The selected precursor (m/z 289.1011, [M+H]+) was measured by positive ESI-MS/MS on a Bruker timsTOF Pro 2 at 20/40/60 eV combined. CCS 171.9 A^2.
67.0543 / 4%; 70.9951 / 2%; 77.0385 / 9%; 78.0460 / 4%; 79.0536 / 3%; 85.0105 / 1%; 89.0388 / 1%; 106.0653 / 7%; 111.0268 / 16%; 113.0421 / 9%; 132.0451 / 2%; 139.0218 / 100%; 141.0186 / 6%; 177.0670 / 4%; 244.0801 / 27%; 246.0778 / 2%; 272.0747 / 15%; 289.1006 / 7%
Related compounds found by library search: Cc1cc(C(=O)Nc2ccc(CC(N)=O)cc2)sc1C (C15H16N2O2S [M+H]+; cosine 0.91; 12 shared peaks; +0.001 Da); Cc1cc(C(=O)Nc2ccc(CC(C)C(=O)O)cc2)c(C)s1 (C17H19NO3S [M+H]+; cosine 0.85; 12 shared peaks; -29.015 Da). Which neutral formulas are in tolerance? C15H16N2O2S (+2.0 ppm), C12H20ClF3S (+4.1 ppm), C12H15ClF2N4 (-5.2 ppm); 43 CHNOPSFCl formulas within 10 ppm. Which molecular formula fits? C15H16N2O2S. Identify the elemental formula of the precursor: C15H17N2O2S+. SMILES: Cc1cc(C(=O)Nc2ccc(CC(N)=O)cc2)c(C)s1.
